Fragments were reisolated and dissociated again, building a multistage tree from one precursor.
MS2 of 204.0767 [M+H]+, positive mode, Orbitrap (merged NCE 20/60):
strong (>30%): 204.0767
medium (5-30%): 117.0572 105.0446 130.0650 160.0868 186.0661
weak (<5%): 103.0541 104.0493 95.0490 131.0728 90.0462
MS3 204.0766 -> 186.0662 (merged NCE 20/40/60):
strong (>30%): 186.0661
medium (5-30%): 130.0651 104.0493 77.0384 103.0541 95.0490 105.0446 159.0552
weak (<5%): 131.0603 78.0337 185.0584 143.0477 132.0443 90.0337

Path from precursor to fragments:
C10H10N3O2+ -(H2O)-> C10H8N3O+
{"formula": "C10H9N3O2", "name": "1-methyl-3-(pyridin-4-yl)-1H-pyrazole-4-carboxylic acid", "smiles": "c1cnccc1-c1nn(C)cc1C(=O)O"}
